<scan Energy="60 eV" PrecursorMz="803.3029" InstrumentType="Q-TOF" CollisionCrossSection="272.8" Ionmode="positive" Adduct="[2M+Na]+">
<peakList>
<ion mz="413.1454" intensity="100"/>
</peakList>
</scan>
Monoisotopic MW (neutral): 390.1555
Neutral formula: C21H21F3N2O2
